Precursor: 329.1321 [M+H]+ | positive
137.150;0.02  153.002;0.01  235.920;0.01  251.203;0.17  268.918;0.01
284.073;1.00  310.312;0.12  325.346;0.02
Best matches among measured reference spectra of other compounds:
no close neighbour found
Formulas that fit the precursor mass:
C18H20N2O2S (+0.8 ppm), C19H21O3P (+6.1 ppm), C20H18F2O2 (-8.1 ppm), C10H21FN4O5S (+9.6 ppm); 58 CHNOPSFCl formulas within 10 ppm
Formula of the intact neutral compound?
C18H20N2O2S
Label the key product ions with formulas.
284.073 C16H14NO2S+
Enter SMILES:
CCNC(=O)c1c(NC(=O)c2ccccc2)sc2c1CCCC2
Instrument:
Bruker timsTOF Pro 2
Energy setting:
20 eV
CCS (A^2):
249.5
